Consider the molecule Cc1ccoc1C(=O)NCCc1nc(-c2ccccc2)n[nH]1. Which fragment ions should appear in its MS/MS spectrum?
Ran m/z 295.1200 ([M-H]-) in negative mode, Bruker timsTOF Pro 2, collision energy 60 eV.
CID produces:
strong (>30%): 158.072 115.043
medium (5-30%): 157.065 130.066
weak (<5%): 170.072
